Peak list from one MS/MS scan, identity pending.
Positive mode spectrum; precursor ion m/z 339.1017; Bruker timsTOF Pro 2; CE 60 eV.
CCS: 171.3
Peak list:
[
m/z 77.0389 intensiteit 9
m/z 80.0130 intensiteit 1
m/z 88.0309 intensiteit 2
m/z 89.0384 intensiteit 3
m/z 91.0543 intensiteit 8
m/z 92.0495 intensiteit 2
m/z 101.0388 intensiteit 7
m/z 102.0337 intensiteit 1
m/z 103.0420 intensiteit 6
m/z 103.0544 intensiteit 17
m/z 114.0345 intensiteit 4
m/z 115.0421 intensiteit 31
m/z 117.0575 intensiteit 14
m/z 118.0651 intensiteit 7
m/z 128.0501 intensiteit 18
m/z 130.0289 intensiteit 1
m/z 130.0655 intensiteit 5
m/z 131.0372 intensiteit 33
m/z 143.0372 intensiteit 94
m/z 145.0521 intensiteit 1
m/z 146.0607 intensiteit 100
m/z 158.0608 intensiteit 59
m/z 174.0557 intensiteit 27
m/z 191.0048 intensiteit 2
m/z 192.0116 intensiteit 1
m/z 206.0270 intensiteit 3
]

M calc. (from [M+H]+): 339.1017 - 1.0073 = 338.0944 Da
Mass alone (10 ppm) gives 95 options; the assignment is C15H18N2O5S, error +2.3 ppm, RDBE 8.
Subformula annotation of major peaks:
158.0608 C10H8NO+, loss of C5H11NO4S
146.0607 C9H8NO+, loss of C6H11NO4S
128.0501 C9H6N+, loss of C6H13NO5S
117.0575 C8H7N+, loss of C7H12NO5S
115.0421 C8H5N+, loss of C7H14NO5S
Portions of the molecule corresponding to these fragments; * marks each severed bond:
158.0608 *c1ccc(OC)c2cccnc12
146.0607 *Oc1ccc(*)c2ncccc12
128.0501 *c1ccc(*)c2ncccc12
Identified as (2S)-2-(5-methoxyquinoline-8-sulfonamido)-3-methylbutanoic acid (C15H18N2O5S); SMILES: COc1ccc(S(=O)(=O)NC(C(=O)O)C(C)C)c2ncccc12
